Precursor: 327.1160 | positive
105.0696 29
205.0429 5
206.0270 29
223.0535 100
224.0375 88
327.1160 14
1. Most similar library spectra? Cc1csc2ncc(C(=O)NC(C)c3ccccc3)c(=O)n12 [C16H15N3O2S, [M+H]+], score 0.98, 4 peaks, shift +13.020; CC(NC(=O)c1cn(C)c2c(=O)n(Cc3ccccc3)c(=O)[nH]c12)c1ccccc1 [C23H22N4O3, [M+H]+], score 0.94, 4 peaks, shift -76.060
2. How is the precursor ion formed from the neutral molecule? [M+H]+
3. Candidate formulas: C18H18N2O2S (-0.5 ppm), C8H16F2N8O2S (+0.7 ppm), C13H21F2O5P (-2.3 ppm), C9H18F4N2O6 (-4.2 ppm); 32 CHNOPSFCl formulas within 5 ppm
4. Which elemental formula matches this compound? C18H18N2O2S
5. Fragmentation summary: 223.0535 C10H11N2O2S+; 206.0270 C10H8NO2S+; 105.0696 C8H9+
6. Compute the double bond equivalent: 11
7. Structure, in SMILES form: C(C)(NC(=O)c1c(C)sc2ccn(C)c(=O)c12)c1ccccc1
8. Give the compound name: 2,5-DIMETHYL-4-OXO-N-(1-PHENYLETHYL)-4H,5H-THIENO[3,2-C]PYRIDINE-3-CARBOXAMIDE
9. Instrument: Orbitrap ID-X
10. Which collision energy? NCE 20%
